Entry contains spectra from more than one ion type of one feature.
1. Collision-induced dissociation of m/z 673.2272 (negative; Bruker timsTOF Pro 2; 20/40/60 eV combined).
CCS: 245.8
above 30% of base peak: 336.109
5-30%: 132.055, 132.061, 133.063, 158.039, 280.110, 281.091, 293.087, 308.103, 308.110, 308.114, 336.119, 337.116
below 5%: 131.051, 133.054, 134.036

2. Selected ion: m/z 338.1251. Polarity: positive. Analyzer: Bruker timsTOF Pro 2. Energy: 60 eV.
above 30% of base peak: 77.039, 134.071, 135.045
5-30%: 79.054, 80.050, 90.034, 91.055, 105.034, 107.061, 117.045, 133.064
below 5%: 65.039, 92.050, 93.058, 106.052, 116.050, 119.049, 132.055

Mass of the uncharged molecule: 337.1172 from 673.2272 as [2M-H]-, 337.1178 from 338.1251 as [M+H]+.
{"formula": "C17H15N5O3", "fragments": "from the [M+H]+ precursor, 135.045 C8H7O2+; 133.064 C9H9O+; 105.034 C7H5O+; 79.054 C6H7+; 77.039 C6H5+", "smiles": "O=C(CCc1ccc2c(c1)OCO2)Nc1cccc(-n2cnnn2)c1"}
